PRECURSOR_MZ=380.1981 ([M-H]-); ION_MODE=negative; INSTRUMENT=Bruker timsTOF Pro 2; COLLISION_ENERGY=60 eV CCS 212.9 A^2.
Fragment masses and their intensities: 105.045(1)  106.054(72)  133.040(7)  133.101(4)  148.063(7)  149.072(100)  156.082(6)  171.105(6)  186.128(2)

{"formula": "C22H27N3O3", "rdbe": "11", "groups": "amide, benzene ring", "smiles": "CC(C)(C)c1ccc(C(=O)NC(C)C(=O)Nc2ccc(NC(C)=O)cc2)cc1"}
